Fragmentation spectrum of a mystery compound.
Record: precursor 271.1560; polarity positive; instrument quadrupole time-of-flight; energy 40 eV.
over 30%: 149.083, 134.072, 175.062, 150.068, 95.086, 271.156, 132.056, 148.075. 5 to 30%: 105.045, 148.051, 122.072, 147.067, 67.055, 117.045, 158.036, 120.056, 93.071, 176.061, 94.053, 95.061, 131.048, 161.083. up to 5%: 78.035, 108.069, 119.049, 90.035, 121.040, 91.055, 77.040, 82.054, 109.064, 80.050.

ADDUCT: [M+H]+
NEUTRAL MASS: 270.1481
FRAGMENTS: 175.062 C8H7N4O+; 149.083 C7H9N4+; 148.075 C9H10NO+; 147.067 C7H7N4+; 134.072 C7H8N3+; 132.056 C7H6N3+; 105.045 C6H5N2+; 95.086 C7H11+
FORMULA: C15H18N4O
SMILES: Cc1cc(N)ncc1-c1noc(C2CCCC23CC3)n1
